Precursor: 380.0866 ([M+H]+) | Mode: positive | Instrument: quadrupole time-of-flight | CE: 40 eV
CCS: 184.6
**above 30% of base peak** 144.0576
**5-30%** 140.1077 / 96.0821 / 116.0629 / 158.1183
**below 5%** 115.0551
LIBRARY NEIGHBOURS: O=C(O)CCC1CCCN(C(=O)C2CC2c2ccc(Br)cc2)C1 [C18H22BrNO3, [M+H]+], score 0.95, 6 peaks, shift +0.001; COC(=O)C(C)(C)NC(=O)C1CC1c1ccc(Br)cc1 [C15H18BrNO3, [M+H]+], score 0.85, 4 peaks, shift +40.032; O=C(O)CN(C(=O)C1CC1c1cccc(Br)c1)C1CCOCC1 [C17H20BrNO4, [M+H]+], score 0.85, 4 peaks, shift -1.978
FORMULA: C18H22BrNO3
FRAGMENTS: 144.0576 C10H8O+, 140.1077 C8H14NO+, 96.0821 C6H10N+
RDBE: 8
SMILES: O=C(O)CCC1CCCN(C(=O)C2CC2c2cccc(Br)c2)C1
